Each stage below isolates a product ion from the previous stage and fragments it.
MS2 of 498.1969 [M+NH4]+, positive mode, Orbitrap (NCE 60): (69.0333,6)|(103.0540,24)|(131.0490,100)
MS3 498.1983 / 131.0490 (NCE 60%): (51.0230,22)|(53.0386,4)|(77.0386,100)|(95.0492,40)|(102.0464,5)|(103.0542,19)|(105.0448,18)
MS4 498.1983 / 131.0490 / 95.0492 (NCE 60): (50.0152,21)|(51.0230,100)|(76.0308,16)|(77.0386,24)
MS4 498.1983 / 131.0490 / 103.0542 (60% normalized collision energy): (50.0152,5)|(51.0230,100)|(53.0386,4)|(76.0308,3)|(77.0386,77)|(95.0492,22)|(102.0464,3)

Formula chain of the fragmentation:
C23H32NO11+, minus C14H25NO10 gives C9H7O+, minus C3 gives C6H7O+
C23H32NO11+, minus C14H25NO10 gives C9H7O+, minus CO gives C8H7+
{"formula": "C23H28O11", "smiles": "OC1C(CO)OC(OC2CC(C(=O)OC)=CC(O)C2O)C(OC(=O)C=Cc2ccccc2)C1O"}
